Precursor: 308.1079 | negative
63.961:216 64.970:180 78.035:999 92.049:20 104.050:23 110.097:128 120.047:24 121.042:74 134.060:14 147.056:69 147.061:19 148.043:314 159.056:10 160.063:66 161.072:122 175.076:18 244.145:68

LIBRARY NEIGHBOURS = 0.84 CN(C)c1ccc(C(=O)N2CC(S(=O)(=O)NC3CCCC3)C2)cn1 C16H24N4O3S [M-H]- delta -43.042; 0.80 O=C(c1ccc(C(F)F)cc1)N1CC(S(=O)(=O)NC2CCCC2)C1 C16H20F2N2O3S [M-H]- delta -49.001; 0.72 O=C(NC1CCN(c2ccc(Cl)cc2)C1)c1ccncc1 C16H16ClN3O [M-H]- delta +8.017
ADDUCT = [M-H]-
FORMULA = C14H19N3O3S
FRAGMENTS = 161.072 C9H9N2O-, 160.063 C9H8N2O-, 148.043 C5H10NO2S-, 147.056 C8H7N2O-, 121.042 C6H5N2O-, 78.035 C5H4N-, 64.970 HO2S-, 63.961 O2S-
GROUPS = amide, sulfonamide, pyridine
SMILES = O=C(c1cccnc1)N1CC(S(=O)(=O)NC2CCCC2)C1
INSTRUMENT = Bruker timsTOF Pro 2
COLLISION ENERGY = 40 eV
CCS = 174.9
